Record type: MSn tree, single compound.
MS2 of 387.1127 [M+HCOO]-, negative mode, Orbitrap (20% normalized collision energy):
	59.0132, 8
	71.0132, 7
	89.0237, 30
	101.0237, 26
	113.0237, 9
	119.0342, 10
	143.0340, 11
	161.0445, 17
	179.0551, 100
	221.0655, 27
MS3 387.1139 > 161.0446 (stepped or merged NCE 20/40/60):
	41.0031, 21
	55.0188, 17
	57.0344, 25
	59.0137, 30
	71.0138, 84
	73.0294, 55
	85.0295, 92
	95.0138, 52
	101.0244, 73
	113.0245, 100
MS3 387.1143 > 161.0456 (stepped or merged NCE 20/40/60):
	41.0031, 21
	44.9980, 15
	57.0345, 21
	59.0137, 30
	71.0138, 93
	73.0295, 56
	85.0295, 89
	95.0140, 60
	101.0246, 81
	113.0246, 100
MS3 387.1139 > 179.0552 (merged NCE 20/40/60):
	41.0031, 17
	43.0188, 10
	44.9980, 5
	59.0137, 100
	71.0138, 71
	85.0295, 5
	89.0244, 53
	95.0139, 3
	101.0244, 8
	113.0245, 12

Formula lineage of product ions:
C13H23O13- -(C7H14O8)-> C6H9O5-
C13H23O13- -(C7H14O8)-> C6H9O5-
C13H23O13- -(C7H12O7)-> C6H11O6-
Give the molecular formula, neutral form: C12H22O11
Superclass/class: Organic oxygen compounds / Organooxygen compounds
Name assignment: melibiose
Report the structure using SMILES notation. OCC1OC(OCC2OC(O)C(O)C(O)C2O)C(O)C(O)C1O
